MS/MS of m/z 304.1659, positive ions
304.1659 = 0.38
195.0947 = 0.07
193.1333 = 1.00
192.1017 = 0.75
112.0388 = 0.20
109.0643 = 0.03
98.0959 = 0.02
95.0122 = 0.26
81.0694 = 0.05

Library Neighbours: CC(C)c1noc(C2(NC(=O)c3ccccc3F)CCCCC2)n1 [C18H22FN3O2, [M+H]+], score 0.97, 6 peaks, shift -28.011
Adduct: [M+H]+
Formula: C16H21N3O3
Fragments: 193.1333 C11H17N2O+, 192.1017 C11H14NO2+, 112.0388 C5H6NO2+, 95.0122 C5H3O2+, 81.0694 C6H9+
Smiles: CC(C)c1noc(C2(NC(=O)c3ccoc3)CCCCC2)n1
Name: N-{1-[3-(PROPAN-2-YL)-1,2,4-OXADIAZOL-5-YL]CYCLOHEXYL}FURAN-3-CARBOXAMIDE
Instrument: Orbitrap ID-X
Collision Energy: 20% (normalized)
